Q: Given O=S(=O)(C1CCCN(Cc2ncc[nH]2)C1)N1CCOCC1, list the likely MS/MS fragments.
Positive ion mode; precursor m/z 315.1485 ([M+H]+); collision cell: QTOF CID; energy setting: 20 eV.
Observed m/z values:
315.1493: 100 C13H23N4O3S+ / 247.1115: 15 C10H19N2O3S+ / 237.1072: 5 / 235.1115: 81 C9H19N2O3S+ / 228.0806: 9 C9H14N3O2S+ / 164.1189: 13 C9H14N3+ / 162.0579: 2 C6H12NO2S+ / 88.0753: 2 C4H10NO+ / 84.0811: 11 C5H10N+
